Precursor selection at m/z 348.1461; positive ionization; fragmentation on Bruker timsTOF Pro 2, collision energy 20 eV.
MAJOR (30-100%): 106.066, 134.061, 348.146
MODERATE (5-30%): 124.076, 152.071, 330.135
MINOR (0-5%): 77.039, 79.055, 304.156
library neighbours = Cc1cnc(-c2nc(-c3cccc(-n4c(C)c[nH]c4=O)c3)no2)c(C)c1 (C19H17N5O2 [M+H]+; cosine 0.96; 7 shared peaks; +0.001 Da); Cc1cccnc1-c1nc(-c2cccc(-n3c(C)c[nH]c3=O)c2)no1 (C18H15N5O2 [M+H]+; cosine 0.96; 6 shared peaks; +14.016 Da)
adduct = [M+H]+
neutral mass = 347.1382
formula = C19H17N5O2
fragments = 330.135 C19H16N5O+, 106.066 C7H8N+
smiles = Cc1ccc(-c2nc(-c3cccc(-n4c(C)c[nH]c4=O)c3)no2)nc1C
